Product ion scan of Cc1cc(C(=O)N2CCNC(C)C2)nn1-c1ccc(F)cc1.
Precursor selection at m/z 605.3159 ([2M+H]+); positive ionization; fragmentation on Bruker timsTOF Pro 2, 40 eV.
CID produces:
203.0621 15 C11H8FN2O+
246.1041 17 C13H13FN3O+
303.1621 100 C16H20FN4O+
